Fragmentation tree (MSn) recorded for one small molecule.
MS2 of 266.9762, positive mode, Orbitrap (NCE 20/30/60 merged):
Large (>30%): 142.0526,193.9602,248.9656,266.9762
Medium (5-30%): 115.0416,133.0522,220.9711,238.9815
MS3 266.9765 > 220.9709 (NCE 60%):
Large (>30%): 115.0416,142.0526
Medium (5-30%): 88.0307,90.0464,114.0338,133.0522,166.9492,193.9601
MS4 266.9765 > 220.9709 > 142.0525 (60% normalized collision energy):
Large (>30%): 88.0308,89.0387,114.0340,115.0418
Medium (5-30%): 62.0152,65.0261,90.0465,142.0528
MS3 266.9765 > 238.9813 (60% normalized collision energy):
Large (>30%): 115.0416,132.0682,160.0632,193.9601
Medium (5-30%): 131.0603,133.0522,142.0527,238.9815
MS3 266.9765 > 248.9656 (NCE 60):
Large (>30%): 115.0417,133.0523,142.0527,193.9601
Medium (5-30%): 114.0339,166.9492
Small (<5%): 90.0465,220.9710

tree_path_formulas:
C10H8BrN2O2+ -(CH2O2)-> C9H6BrN2+ -(Br)-> C9H6N2+
C10H8BrN2O2+ -(CO)-> C9H8BrN2O+
C10H8BrN2O2+ -(H2O)-> C10H6BrN2O+
Question: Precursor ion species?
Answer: [M+H]+
Question: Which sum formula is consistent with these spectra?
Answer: C10H7BrN2O2
Question: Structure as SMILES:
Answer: O=C(O)c1cccc(-n2cc(Br)cn2)c1
